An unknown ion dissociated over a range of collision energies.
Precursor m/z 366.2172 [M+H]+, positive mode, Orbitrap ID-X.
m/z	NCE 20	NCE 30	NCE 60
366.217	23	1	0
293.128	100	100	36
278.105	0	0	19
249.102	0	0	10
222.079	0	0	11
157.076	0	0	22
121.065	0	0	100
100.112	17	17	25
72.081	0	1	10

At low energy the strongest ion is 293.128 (C18H17N2O2+), but at high energy 121.065 (C8H9O+) outgrows it.
- Assign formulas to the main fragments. 293.128 C18H17N2O2+, 278.105 C17H14N2O2+, 222.079 C14H10N2O+, 157.076 C10H9N2+, 121.065 C8H9O+, 100.112 C6H14N+, 72.081 C4H10N+
- Give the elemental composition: C22H27N3O2
- Resolved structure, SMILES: c1(Cc2nc3ccccc3n(CCN(CC)CC)c2=O)ccc(OC)cc1
- Structure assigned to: Caroverine
